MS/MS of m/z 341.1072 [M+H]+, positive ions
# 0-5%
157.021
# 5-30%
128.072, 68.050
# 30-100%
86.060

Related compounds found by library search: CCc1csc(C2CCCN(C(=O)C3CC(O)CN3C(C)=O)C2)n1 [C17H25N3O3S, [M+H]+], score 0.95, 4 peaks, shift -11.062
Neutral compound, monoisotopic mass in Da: 340.0990
Molecular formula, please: C16H18ClFN2O3
Structure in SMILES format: CC(=O)N1CC(O)CC1C(=O)N1CCc2c(Cl)cc(F)cc2C1
Instrument: Bruker timsTOF Pro 2
Energy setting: 60 eV
CCS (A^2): 177.1
